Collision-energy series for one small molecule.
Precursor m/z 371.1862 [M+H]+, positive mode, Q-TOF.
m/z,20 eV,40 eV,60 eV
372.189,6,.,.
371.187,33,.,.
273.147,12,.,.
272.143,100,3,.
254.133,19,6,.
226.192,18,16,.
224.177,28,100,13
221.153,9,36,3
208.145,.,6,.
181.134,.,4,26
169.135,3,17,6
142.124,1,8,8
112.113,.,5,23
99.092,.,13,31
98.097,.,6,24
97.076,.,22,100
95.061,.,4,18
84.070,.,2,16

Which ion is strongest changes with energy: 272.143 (C12H22N3O2S+) at the low end, 97.076 (C5H9N2+) at the high end.
1. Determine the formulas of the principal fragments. 272.143 C12H22N3O2S+; 254.133 C12H20N3OS+; 226.192 C12H24N3O+; 224.177 C12H22N3O+; 181.134 C10H17N2O+; 169.135 C9H17N2O+; 112.113 C7H14N+; 99.092 C5H11N2+
2. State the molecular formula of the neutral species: C15H26N6O3S
3. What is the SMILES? Cn1nncc1S(=O)(=O)N1CCN(CC(=O)N2CCCCCC2)CC1
